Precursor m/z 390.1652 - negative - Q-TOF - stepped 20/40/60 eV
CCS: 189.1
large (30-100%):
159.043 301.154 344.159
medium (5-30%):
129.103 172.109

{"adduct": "[M+HCOO]-", "neutral_mass": "345.1664", "candidate_formulas": "C16H22F3N3O2 (+1.7 ppm), C21H25ClFN (+3.0 ppm), C14H27N5OS2 (+3.8 ppm), C10H25ClFN7O3 (-6.2 ppm), C13H23N5O6 (+6.3 ppm); 47 CHNOPSFCl formulas within 10 ppm", "formula": "C16H22F3N3O2", "precursor_ion": "C17H23F3N3O4-", "smiles": "CC(C)CC(NC(N)=O)C(=O)NCCc1ccc(C(F)(F)F)cc1"}
